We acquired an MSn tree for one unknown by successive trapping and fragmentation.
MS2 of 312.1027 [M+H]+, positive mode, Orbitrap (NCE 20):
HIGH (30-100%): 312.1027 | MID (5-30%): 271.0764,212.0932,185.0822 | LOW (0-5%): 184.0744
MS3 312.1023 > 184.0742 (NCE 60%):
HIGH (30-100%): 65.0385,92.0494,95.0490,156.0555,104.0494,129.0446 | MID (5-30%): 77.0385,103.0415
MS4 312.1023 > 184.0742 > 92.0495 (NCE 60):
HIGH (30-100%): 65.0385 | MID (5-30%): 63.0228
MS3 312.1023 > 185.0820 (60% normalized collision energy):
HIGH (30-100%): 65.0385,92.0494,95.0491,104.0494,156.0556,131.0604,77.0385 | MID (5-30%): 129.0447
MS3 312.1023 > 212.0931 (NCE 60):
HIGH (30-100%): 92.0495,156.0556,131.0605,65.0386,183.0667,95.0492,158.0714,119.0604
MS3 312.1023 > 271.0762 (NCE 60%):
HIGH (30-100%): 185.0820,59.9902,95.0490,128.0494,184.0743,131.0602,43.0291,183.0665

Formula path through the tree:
C14H14N7S+ -(C2H3N)-> C12H11N6S+
Q: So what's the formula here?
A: C14H13N7S
Q: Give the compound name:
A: 4-(6-methyl-7H-[1,2,4]triazolo[3,4-b][1,3,4]thiadiazin-3-yl)-1-phenyl-1H-pyrazol-5-ylamine
Q: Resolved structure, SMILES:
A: n1(-c2ccccc2)ncc(-c2nnc3n2N=C(C)CS3)c1N
